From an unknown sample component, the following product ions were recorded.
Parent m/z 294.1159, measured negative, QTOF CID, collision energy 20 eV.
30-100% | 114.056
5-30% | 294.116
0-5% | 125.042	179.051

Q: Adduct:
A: [M-H]-
Q: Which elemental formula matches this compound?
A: C15H18FNO4
Q: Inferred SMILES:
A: C1CC(C(=O)O)N(C(=O)CCc2cccc(OC)c2F)C1
